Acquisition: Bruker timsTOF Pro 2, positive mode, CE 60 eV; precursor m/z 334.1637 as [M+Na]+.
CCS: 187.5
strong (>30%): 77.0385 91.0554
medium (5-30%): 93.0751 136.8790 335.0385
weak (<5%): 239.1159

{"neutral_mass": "311.1746", "candidate_formulas": "C17H21N5O (-0.4 ppm), C16H25NO5 (+3.9 ppm), C16H26ClN3O (-6.3 ppm); 20 CHNOPSFCl formulas within 10 ppm", "formula": "C17H21N5O", "smiles": "C(=O)(NC1(c2nnn(CC(=C)C)n2)CCCC1)c1ccccc1"}
